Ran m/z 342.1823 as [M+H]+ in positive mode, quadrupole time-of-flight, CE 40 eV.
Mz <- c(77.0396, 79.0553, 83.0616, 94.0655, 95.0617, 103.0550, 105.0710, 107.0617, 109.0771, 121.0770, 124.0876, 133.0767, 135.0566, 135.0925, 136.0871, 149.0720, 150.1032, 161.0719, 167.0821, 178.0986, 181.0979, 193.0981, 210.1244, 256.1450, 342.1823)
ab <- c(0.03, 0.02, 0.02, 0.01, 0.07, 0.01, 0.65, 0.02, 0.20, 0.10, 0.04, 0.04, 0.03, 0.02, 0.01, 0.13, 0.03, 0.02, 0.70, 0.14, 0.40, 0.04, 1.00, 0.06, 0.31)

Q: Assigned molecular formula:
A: C19H23N3O3
Q: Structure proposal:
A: COC(=O)C1CN(C(=O)Cc2ccc(C)cc2)CC1c1cncn1C
